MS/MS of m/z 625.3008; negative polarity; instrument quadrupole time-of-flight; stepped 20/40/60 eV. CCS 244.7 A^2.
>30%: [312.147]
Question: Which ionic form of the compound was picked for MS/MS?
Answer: [2M-H]-
Question: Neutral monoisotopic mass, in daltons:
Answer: 313.1539
Question: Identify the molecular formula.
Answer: C16H19N5O2
Question: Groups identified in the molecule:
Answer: amide; benzene ring; piperidine
Question: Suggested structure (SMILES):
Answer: O=C(NCc1ccc(C(=O)N2CCCCC2)cc1)c1c[nH]nn1
